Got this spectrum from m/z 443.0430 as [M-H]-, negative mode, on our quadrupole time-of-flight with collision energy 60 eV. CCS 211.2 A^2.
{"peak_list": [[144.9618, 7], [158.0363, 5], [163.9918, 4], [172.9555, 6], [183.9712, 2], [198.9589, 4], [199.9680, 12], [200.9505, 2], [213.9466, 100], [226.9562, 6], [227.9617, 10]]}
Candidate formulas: C19H14Cl2N6O3 (-0.4 ppm), C18H13N4O8P (+7.2 ppm), C23H13F4O3P (-8.0 ppm), C13H13ClN8O8 (-9.5 ppm); 393 CHNOPSFCl formulas within 10 ppm. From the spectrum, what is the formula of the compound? C19H14Cl2N6O3. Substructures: amide, imide, benzene ring, aryl chloride. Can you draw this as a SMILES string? CCn1nnnc1-c1cccc(NC(=O)CN2C(=O)c3cc(Cl)c(Cl)cc3C2=O)c1.
